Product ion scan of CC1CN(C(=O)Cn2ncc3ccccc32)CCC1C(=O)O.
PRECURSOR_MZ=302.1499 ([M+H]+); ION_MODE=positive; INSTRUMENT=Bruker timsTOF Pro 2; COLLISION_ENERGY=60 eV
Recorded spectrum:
M/Z	131.061	129.045	104.050	103.055	102.046	77.039
RA	100	2	54	50	4	71
ann	C8H7N2+	C8H5N2+	C7H6N+	-	-	C6H5+
CCS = 171.3
